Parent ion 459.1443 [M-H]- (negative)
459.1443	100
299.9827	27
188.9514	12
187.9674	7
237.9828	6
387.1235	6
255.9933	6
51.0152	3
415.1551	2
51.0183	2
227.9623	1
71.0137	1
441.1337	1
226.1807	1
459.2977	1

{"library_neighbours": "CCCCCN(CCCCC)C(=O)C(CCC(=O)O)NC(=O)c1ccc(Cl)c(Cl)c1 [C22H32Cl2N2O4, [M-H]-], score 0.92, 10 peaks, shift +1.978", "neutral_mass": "460.1532", "formula": "C21H30Cl2N2O5", "precursor_ion": "C21H29Cl2N2O5-", "fragments": "387.1235 C18H25Cl2N2O3-; 299.9827 C12H8Cl2NO4-; 255.9933 C11H8Cl2NO2-; 237.9828 C11H6Cl2NO-; 187.9674 C7H4Cl2NO-", "class": "Amino acids, peptides, and analogues", "name": "Loxiglumide", "smiles": "CCCCCN(CCCOC)C(=O)C(CCC(=O)O)NC(=O)c1ccc(Cl)c(Cl)c1", "instrument": "Orbitrap ID-X", "collision_energy": "NCE 20%"}
